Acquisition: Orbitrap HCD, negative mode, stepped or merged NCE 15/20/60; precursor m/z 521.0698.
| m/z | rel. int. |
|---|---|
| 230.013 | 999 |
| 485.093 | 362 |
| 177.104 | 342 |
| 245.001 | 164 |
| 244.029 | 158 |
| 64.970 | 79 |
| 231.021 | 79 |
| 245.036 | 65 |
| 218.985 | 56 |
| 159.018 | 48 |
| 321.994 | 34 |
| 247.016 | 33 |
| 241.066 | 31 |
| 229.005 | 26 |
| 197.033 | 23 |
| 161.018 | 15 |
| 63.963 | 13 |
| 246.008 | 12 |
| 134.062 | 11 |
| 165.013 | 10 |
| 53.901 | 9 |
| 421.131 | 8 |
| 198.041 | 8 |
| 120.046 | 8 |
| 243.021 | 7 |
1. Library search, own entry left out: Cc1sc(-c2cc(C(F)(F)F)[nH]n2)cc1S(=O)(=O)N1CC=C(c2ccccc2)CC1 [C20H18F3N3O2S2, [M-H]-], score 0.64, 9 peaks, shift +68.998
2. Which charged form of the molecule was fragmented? [M+Cl]-
3. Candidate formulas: C20H21F3N4O3S2 (-0.7 ppm), C21H27Cl2F3O3S (-1.2 ppm), C13H21F2N8O6PS (-1.3 ppm); 241 CHNOPSFCl formulas within 5 ppm
4. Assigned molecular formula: C20H21F3N4O3S2
5. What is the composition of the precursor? C20H21ClF3N4O3S2-
6. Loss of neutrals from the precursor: ClH (hydrogen chloride) to 485.093
7. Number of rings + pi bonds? 11
8. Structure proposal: COc1cccc(N2CCN(S(=O)(=O)c3cc(-c4cc(C(F)(F)F)[nH]n4)sc3C)CC2)c1
9. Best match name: 1-(3-METHOXYPHENYL)-4-({2-METHYL-5-[5-(TRIFLUOROMETHYL)-1H-PYRAZOL-3-YL]THIOPHEN-3-YL}SULFONYL)PIPERAZINE
